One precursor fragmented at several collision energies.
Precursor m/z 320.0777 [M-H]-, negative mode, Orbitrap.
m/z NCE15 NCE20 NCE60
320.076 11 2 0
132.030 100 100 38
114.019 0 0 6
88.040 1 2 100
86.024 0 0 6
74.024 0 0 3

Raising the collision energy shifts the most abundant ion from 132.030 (C4H6NO4-) to 88.040 (C3H6NO2-).
fragments	132.030 C4H6NO4-; 88.040 C3H6NO2-
formula	C15H15NO7
class	Coumarins and derivatives / Hydroxycoumarins
smiles	Cc1cc(=O)oc2c(CN(CC(=O)O)CC(=O)O)c(O)ccc12
name	Calcein Blue
